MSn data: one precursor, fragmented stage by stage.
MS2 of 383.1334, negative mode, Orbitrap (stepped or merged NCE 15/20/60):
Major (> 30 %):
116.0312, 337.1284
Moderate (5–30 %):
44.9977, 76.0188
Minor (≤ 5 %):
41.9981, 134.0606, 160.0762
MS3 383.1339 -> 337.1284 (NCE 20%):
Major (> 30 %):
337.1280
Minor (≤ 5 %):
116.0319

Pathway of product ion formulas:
C17H18F3N4O3- -(CH2O2)-> C16H16F3N4O-
adduct	[M+HCOO]-
formula	C16H17F3N4O
smiles	Cc1cccc(C(=O)NCc2nnc3n2CCC(C(F)(F)F)C3)c1
